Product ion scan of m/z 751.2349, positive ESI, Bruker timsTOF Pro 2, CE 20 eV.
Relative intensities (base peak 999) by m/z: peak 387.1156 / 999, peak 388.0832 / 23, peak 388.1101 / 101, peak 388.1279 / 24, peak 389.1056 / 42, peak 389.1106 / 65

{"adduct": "[2M+Na]+", "formula": "C13H24N4O4S2"}
